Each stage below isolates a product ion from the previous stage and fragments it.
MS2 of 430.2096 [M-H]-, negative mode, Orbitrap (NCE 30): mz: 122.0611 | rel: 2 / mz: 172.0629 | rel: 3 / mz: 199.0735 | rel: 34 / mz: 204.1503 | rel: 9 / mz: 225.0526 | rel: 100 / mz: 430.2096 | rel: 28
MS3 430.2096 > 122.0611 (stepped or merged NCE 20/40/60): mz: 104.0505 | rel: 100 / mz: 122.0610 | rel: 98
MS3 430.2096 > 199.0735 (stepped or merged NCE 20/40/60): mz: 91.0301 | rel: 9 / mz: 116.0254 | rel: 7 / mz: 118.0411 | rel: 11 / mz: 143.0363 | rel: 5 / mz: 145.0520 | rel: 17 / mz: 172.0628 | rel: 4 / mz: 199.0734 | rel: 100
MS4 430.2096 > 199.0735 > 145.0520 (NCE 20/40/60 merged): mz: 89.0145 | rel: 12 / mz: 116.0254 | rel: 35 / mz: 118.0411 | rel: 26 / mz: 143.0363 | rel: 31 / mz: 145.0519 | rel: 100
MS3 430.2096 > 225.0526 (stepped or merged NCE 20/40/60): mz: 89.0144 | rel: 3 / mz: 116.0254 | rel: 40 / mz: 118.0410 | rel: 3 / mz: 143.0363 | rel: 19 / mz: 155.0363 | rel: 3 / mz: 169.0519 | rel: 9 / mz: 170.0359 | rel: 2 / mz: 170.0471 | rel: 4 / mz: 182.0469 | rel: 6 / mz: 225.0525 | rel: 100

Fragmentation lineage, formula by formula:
C22H24N9O- -(C15H16N8)-> C7H8NO-
C22H24N9O- -(C13H17N3O)-> C9H7N6- -(C2H2N2)-> C7H5N4-
C22H24N9O- -(C12H19N3)-> C10H5N6O-
Formula: C22H25N9O
Smiles: CN1CCN(Cc2ccc(NC(=O)c3[nH]ncc3Nc3ncnc4[nH]ccc34)cc2)CC1
